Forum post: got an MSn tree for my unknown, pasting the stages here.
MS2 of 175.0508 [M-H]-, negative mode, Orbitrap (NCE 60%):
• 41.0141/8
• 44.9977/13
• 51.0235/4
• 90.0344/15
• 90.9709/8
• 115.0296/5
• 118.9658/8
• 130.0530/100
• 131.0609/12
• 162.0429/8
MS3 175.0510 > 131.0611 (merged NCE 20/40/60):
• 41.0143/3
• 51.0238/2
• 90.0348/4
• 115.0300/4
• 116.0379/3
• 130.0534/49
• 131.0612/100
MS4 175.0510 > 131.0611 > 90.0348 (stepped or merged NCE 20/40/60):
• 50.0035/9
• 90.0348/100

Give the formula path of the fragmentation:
C9H7N2O2- -(CO2)-> C8H7N2- -(C2H3N)-> C6H4N-
formula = C9H8N2O2
smiles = Cc1c(C(=O)O)ccc2cncn12
name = 5-methylimidazo[1,5-a]pyridine-6-carboxylic acid
